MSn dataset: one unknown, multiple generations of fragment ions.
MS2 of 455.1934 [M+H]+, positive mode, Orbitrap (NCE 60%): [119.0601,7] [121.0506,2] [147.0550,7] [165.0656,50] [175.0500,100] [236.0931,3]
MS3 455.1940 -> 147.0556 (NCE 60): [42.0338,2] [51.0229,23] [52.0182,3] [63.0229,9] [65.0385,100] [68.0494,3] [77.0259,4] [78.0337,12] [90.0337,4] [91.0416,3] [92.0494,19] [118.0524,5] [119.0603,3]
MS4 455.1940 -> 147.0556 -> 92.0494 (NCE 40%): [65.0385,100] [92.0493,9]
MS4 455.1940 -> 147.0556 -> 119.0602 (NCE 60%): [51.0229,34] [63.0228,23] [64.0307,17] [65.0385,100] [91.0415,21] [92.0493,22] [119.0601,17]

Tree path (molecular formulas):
C24H23N8O2+ -(C16H16N6O)-> C8H7N2O+ -(C2HNO)-> C6H6N+
C24H23N8O2+ -(C16H16N6O)-> C8H7N2O+ -(CO)-> C7H7N2+
Based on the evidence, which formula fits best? C24H22N8O2. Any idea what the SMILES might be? Cn1c(=O)[nH]c2ccc(C(=O)NCCC3CN(c4ncnc5[nH]ncc45)c4ccccc43)cc21.
